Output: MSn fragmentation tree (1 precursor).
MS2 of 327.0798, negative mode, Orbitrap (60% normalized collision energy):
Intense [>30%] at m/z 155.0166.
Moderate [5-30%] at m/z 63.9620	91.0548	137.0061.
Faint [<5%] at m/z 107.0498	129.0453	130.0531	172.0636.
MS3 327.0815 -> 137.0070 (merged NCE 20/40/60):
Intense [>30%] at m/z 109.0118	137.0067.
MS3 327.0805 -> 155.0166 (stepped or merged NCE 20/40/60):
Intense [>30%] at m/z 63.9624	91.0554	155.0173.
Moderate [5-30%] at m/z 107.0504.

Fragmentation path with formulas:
C17H15N2O3S- -(C10H10N2O2)-> C7H5OS-
C17H15N2O3S- -(C10H8N2O)-> C7H7O2S-
Q: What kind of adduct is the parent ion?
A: [M-H]-
Q: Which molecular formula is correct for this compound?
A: C17H16N2O3S
Q: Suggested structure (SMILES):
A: Cc1ncc(-c2ccc(NS(=O)(=O)c3ccccc3C)cc2)o1
